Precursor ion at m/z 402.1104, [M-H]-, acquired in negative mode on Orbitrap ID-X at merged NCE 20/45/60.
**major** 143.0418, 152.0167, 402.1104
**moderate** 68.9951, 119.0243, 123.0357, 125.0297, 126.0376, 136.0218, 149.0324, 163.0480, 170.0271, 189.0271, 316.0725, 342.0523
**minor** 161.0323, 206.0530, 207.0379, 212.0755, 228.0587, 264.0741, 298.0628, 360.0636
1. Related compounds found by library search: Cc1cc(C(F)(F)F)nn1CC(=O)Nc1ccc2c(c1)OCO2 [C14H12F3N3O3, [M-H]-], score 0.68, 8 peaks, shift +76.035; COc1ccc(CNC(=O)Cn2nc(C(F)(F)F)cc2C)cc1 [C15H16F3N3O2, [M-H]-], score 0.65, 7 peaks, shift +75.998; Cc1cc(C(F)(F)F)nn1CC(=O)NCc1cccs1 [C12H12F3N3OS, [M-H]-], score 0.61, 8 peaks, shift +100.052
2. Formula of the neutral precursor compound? C17H20F3N3O3S
3. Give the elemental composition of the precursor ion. C17H19F3N3O3S-
4. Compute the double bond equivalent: 8
5. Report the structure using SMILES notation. Cc1sc(NC(=O)Cn2nc(C(F)(F)F)cc2C)c(C(=O)OC(C)C)c1C
